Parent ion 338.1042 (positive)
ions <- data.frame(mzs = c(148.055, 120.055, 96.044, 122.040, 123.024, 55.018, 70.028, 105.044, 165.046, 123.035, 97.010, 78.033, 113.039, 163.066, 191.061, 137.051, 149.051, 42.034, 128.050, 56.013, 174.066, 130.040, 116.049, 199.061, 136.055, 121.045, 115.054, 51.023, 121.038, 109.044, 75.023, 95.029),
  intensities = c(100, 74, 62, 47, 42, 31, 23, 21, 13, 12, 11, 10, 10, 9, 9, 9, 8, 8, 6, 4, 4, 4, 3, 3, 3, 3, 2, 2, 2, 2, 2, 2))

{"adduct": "[M+H]+", "candidate_formulas": "C10H20N5O4PS (-1.3 ppm), C17H12FN5O2 (-1.7 ppm), C14H18F3NO3S (+2.9 ppm); 37 CHNOPSFCl formulas within 5 ppm", "formula": "C17H12FN5O2", "precursor_ion": "C17H13FN5O2+", "fragments": "165.046 C8H6FN2O+; 120.055 C6H6N3+; 78.033 C5H4N+", "diagnostic_ions": "109.044 = fluorobenzyl", "smiles": "Fc1ccccc1-c1nnc(CCc2nc(-c3ccccn3)no2)o1", "instrument": "Orbitrap ID-X", "collision_energy": "NCE 60"}
